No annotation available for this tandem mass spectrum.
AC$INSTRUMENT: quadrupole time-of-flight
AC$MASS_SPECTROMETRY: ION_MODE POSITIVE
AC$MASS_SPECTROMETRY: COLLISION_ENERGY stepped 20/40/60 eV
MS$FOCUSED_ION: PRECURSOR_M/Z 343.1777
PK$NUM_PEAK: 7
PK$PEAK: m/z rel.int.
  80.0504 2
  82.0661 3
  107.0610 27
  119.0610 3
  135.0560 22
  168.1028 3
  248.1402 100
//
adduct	[M+H]+
neutral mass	342.1692
precursor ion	C18H23N4O3+
fragments	248.1402 C13H18N3O2+, 135.0560 C7H7N2O+, 119.0610 C7H7N2+, 107.0610 C6H7N2+, 82.0661 C5H8N+
formula	C18H22N4O3
rdbe	10
groups	amide, methoxy, pyridine, pyrrolidine, pyrimidine
smiles	COC1CC(COc2cccnc2)N(C(=O)CCc2ccncn2)C1
name	1-[(2S,4R)-4-methoxy-2-[(pyridin-3-yloxy)methyl]pyrrolidin-1-yl]-3-(pyrimidin-4-yl)propan-1-one
